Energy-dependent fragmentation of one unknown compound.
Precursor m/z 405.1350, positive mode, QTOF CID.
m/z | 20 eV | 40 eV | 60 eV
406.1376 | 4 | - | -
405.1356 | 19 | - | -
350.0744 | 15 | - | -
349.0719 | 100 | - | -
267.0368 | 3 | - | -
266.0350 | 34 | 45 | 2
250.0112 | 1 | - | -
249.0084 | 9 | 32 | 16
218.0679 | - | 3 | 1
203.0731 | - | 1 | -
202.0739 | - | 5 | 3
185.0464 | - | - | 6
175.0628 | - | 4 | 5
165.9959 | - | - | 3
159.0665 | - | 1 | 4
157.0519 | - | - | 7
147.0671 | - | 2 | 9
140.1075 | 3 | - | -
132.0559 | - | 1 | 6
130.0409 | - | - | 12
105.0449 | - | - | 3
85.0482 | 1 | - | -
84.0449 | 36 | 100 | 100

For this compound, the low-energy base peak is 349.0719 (C13H13N6O4S+) and the high-energy base peak is 84.0449 (C4H6NO+).
Adduct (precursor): [M+H]+
Candidate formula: C17H20N6O4S
Which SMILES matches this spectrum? CC(C)(C)N1CC(NC(=O)c2ccc3c(c2)S(=O)(=O)Nc2ncnn2-3)CC1=O
